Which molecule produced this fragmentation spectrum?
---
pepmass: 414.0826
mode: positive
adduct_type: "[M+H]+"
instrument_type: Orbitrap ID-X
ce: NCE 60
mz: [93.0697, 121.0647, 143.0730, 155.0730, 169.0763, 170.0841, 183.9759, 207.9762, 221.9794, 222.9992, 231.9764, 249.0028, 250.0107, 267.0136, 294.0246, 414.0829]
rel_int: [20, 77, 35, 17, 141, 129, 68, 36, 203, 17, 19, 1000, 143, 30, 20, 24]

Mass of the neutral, [M+H]+ basis: 414.0826 - 1.0073 = 413.0753 Da
Allowing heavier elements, C20H20BrN3O2 fits at +3.5 ppm (RDBE 12).
The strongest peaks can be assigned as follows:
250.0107 C11H11BrN2+, loss of C9H10NO2
249.0028 C11H10BrN2+, loss of C9H11NO2
221.9794 C9H7BrN2+, loss of C11H14NO2
170.0841 C11H10N2+, loss of C9H11BrNO2
169.0763 C11H9N2+, loss of C9H12BrNO2
Substructures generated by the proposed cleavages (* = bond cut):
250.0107 *C1CCC2=Nc3ccc(Br)cc3CN21
249.0028 *C1CCC2=Nc3ccc(Br)cc3CN21
221.9794 *CC1=Nc2ccc(Br)cc2CN1*
170.0841 *c1ccc2c(c1)CN1C(=N2)CCC1*
Confirmed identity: (Rac)-NMDAR antagonist 1, C20H20BrN3O2, O=C(NCCc1ccc(O)cc1)C1CCC2=Nc3ccc(Br)cc3CN21
